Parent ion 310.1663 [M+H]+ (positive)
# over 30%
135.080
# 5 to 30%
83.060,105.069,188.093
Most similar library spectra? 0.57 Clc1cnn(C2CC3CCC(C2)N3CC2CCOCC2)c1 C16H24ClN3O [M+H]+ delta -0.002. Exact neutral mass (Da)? 309.1590. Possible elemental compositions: C17H19N5O (+0.2 ppm), C9H21ClFN9 (-0.7 ppm), C14H28FNOS2 (-2.0 ppm), C14H20FN5O2 (-3.5 ppm); 10 CHNOPSFCl formulas within 5 ppm. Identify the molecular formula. C17H19N5O. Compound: N-[2-(3-methoxyphenyl)ethyl]-6-(2-methyl-1H-imidazol-1-yl)pyrimidin-4-amine. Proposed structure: C(CNc1cc(-n2ccnc2C)ncn1)c1cccc(OC)c1. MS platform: Orbitrap ID-X. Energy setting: 60% (normalized).
